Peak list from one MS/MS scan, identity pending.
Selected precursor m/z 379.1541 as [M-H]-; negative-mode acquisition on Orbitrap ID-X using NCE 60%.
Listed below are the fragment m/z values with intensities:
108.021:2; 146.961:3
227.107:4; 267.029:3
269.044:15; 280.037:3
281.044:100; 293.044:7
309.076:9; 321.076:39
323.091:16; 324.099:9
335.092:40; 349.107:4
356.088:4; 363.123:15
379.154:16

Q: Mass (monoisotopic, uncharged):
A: 380.1624
Q: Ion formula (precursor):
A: C23H23O5-
Q: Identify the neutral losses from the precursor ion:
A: C4H8 (butene) to 323.091
Q: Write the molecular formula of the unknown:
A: C23H24O5
Q: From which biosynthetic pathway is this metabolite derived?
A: Shikimates and Phenylpropanoids / Xanthones / Plant xanthones
Q: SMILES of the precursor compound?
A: CC(C)=CCc1c(O)c(CC=C(C)C)c2oc3c(O)cccc3c(=O)c2c1O
Q: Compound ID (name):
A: 8-Desoxygartanin
Q: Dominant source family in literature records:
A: Clusiaceae
